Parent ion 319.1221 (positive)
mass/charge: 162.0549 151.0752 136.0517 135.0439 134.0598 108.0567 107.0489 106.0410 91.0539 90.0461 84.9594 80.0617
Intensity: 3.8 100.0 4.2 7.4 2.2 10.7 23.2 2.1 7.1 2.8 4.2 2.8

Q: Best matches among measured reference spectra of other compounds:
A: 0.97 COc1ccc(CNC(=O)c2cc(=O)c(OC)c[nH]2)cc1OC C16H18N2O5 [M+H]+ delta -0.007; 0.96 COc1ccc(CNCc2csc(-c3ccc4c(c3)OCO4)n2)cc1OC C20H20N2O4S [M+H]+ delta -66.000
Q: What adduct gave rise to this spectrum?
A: [M+H]+
Q: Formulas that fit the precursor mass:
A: C11H23FO7S (-0.1 ppm), C15H18N4O2S (-0.7 ppm), C10H21F2N2O5P (-2.5 ppm), C11H21ClF2N2O4 (-3.0 ppm), C10H18F4N4OS (+3.4 ppm); 28 CHNOPSFCl formulas within 5 ppm
Q: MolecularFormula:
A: C15H18N4O2S
Q: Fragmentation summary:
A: 151.0752 C9H11O2+; 136.0517 C8H8O2+; 135.0439 C8H7O2+; 107.0489 C7H7O+; 91.0539 C7H7+
Q: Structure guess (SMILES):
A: n1c(Cc2ccc(OC)c(OC)c2)sc2nnc(C(C)C)n12
Q: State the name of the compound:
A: 6-(3,4-dimethoxybenzyl)-3-isopropyl[1,2,4]triazolo[3,4-b][1,3,4]thiadiazole
Q: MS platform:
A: Orbitrap ID-X
Q: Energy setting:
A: NCE 60%
